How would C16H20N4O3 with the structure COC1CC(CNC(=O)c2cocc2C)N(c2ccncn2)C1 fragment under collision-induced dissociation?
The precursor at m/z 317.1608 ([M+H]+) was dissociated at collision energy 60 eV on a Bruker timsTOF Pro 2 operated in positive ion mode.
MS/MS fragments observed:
- TALL [30-100%]: 109.0290 [C6H5O2+] / 120.0563 [C6H6N3+]
- MEDIUM [5-30%]: 80.0373 [C4H4N2+] / 108.0550 [C5H6N3+] / 110.0481 / 136.0511 [C6H6N3O+] / 137.0589 [C8H9O2+] / 160.0874 [C9H10N3+]
- SHORT [0-5%]: 79.0295 [C4H3N2+] / 80.0496 [C5H6N+] / 81.0449 [C4H5N2+] / 82.0657 [C5H8N+] / 94.0531 / 96.0561 [C4H6N3+] / 106.0652 [C7H8N+] / 109.0638 / 133.0761 [C8H9N2+] / 134.0725 [C7H8N3+] / 146.0716 [C8H8N3+]
